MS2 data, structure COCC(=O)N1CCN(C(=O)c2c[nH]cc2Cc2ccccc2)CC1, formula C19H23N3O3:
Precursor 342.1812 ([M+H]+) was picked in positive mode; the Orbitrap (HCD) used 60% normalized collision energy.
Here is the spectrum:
- abundant (> 30 %): 166.0648 [C12H8N+]	167.0727 [C12H9N+]	183.0677 [C12H9NO+]	184.0754 [C12H10NO+]
- less abundant (5–30 %): 91.0539 [C7H7+]	129.0695	139.0538 [C11H7+]	156.0804 [C11H10N+]	157.0644
- low abundance (≤ 5 %): 45.0333 [C2H5O+]	105.0330	106.0284 [C6H4NO+]	108.0440 [C6H6NO+]	125.0706 [C6H9N2O+]	128.0618	136.0865	141.0695 [C11H9+]	155.0725 [C11H9N+]	170.0598
